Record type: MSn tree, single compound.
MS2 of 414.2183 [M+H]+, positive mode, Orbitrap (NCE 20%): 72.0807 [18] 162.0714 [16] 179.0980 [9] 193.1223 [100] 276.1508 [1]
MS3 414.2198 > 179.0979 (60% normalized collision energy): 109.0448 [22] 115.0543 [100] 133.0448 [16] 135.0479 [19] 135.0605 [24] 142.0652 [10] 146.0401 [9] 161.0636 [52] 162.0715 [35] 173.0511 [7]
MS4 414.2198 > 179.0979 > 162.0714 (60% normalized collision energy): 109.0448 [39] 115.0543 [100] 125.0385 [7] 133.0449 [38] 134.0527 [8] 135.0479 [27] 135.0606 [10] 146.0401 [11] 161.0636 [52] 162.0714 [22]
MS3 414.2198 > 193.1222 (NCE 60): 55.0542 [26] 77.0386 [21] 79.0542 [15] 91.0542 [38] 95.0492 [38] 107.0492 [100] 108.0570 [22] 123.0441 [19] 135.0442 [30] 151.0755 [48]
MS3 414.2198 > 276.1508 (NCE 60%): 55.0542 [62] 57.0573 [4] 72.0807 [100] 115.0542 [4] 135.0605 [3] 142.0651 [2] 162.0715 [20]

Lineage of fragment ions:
C23H29FN3O3+ -(C13H17NO3)-> C10H12FN2+ -(H3N)-> C10H9FN+
C23H29FN3O3+ -(C11H12FN3O)-> C12H17O2+
C23H29FN3O3+ -(C8H10O2)-> C15H19FN3O+
Formula	C23H28FN3O3
Smiles	COc1ccc(C(NC(=O)NCCc2c[nH]c3ccc(F)cc23)C(C)C)cc1OC
Name	1-[1-(3,4-dimethoxyphenyl)-2-methylpropyl]-3-[2-(5-fluoro-1H-indol-3-yl)ethyl]urea
